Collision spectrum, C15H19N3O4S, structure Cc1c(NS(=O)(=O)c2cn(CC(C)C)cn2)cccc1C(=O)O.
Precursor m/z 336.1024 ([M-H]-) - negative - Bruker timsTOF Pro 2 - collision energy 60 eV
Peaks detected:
80.037	4
82.016	24
105.058	8	C7H7N-
106.066	12	C7H8N-
107.062	6	C6H7N2-
108.060	4
123.092	100	C7H11N2-
146.004	9	C3H4N3O2S-
172.088	6
202.065	23	C7H12N3O2S-
Ion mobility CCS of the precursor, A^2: 181.3
